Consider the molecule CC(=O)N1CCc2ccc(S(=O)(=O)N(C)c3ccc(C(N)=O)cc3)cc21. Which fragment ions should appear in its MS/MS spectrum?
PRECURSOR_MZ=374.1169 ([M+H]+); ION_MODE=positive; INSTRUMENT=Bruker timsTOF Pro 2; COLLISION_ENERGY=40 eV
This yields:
104.0498(0.08) <C7H6N+>|105.0575(0.55) <C7H7N+>|117.0571(0.04) <C8H7N+>|118.0653(0.28) <C8H8N+>|
132.0449(0.87) <C8H6NO+>|133.0525(0.98) <C8H7NO+>|160.0761(1.00) <C10H10NO+>|165.0249(0.05) <C8H7NOS+>|
166.0322(0.22) <C8H8NOS+>|177.0486(0.05)|189.1026(0.06)|208.0430(0.36) <C10H10NO2S+>|
251.1180(0.04)|265.1339(0.07)|357.0905(0.98) <C18H17N2O4S+>|359.0903(0.10)
